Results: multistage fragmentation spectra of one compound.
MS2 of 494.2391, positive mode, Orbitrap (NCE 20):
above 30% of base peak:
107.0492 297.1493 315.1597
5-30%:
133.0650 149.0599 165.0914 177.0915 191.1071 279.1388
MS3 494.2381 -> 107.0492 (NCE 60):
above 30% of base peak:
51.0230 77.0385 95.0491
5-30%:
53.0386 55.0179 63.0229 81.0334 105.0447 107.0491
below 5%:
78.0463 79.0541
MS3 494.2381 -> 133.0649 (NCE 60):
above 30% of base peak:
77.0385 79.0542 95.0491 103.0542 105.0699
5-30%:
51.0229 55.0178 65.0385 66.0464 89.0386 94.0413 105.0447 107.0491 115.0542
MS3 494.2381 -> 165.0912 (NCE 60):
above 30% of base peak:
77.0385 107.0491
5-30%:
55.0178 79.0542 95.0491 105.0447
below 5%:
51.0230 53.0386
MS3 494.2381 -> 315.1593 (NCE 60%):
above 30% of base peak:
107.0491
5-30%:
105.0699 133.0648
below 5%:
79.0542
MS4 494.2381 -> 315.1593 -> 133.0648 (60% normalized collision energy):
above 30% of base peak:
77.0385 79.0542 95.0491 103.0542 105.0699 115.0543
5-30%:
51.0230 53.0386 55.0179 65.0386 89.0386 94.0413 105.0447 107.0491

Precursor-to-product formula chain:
C25H36NO9+ -(C18H29NO8)-> C7H7O+
C25H36NO9+ -(C16H27NO8)-> C9H9O+
C25H36NO9+ -(C15H23NO7)-> C10H13O2+
C25H36NO9+ -(C6H13NO5)-> C19H23O4+ -(C10H14O3)-> C9H9O+
adduct: [M+NH4]+
formula: C25H32O9
name: 1,7-bis(4-hydroxyphenyl)-5-[(2R,3R,4S,5S,6R)-3,4,5-trihydroxy-6-(hydroxymethyl)oxan-2-yl]oxyheptan-3-one
smiles: O=C(CCc1ccc(O)cc1)CC(CCc1ccc(O)cc1)OC1OC(CO)C(O)C(O)C1O
